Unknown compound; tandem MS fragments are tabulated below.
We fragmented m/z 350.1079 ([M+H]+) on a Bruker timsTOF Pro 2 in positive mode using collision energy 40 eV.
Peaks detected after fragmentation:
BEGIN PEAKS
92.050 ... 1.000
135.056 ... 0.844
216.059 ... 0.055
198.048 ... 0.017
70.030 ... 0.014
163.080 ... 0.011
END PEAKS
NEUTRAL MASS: 349.0993
PRECURSOR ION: C17H18ClFN3O2+
FORMULA: C17H17ClFN3O2
SMILES: O=C(NCc1ccccn1)N1CCOC(c2ccc(F)c(Cl)c2)C1
